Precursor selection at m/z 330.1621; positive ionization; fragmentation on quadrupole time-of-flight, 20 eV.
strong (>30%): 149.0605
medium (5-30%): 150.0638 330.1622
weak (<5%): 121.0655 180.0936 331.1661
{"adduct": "[M+H]+", "formula": "C18H20FN3O2", "fragments": "149.0605 C9H9O2+", "smiles": "COc1cc(C(=O)N2CCN(c3ncccc3F)CC2)ccc1C"}
